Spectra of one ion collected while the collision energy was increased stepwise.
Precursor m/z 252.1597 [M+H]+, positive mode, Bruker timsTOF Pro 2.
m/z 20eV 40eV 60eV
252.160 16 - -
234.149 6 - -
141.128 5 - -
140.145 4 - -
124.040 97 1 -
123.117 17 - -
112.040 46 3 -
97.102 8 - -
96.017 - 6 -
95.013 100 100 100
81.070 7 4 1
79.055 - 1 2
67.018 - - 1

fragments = 124.040 C6H6NO2+, 123.117 C9H15+, 112.040 C5H6NO2+, 95.013 C5H3O2+
formula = C14H21NO3
smiles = CC(C)(C)C1OCCC1CNC(=O)c1ccco1
